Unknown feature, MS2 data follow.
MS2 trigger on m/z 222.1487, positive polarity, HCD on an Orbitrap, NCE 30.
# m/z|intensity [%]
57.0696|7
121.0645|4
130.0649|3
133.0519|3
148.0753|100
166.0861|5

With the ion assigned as [M+H-H2O]+, the free molecule has mass 222.1487 + 17.0033 = 239.1520.
5 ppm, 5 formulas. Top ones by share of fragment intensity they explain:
C13H21NO3 -0.6 ppm, 97%
C8H22ClN5O +2.9 ppm, 6%
C7H22N5O2P +3.7 ppm, 96%
Fragment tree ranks C13H21NO3 first (-0.6 ppm, RDBE 4).
Explaining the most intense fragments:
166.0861 C9H12NO2+, loss of butene (C4H8)
148.0753 C9H10NO+, loss of C4H10O
130.0649 C9H8N+, loss of C4H12O2
121.0645 C8H9O+, loss of C5H11NO
57.0696 C4H9+, loss of C9H11NO2; butyl cation
Candidate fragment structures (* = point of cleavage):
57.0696 *C(C)(C)C
The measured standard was Salbutamol (C13H21NO3), SMILES CC(C)(C)NCC(O)c1ccc(O)c(CO)c1.
